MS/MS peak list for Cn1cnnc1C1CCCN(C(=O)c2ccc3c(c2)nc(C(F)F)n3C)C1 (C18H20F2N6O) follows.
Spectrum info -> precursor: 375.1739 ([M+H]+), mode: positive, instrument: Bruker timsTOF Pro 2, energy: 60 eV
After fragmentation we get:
> 209.056  100
> 181.058  69
> 130.053  62
> 104.050  8
> 161.051  5
> 199.069  2
